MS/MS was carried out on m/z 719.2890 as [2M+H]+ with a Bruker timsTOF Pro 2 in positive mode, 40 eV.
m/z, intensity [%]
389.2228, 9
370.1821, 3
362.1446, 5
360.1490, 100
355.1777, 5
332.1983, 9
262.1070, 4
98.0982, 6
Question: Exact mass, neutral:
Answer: 359.1416
Question: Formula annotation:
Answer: C17H21N5O2S
Question: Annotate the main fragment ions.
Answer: 360.1490 C17H22N5O2S+; 98.0982 C6H12N+
Question: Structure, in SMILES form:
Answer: O=C(C1CCCO1)N1CCN(Cc2csc(-c3ncccn3)n2)CC1
